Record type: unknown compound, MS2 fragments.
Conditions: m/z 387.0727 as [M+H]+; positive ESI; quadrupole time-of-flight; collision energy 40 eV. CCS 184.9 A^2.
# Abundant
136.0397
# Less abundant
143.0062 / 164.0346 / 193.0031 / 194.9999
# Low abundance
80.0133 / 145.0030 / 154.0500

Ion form [M+H]+; neutral M computed as 387.0727 - 1.0073 = 386.0654.
Candidates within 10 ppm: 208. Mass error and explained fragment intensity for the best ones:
C12H12ClFN8O4 0.0 ppm, 100%
C11H12F2N10S2 -0.4 ppm, 100%
C11H12FN8O5P +0.5 ppm, 100%
C13H10N10O3S -1.0 ppm, 100%
C17H14ClF3N2O3 +2.4 ppm, 100%
Tied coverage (C17H14ClF3N2O3 / C11H12F2N10S2). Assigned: C17H14ClF3N2O3 | +2.4 ppm | RDBE 10
Product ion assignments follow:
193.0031 C8H5ClF3+, loss of C9H10N2O3
164.0346 C8H6NO3+, loss of C9H9ClF3N
136.0397 C7H6NO2+, loss of C10H9ClF3NO
Structural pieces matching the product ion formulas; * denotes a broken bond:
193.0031 *C(c1ccc(Cl)cc1)C(F)(F)F
164.0346 *C(=O)c1ccc2c(n1)OCCO2
136.0397 *c1ccc2c(n1)OCCO2
ID: CN(C(=O)c1ccc2c(n1)OCCO2)C(c1ccc(Cl)cc1)C(F)(F)F  FORMULA: C17H14ClF3N2O3
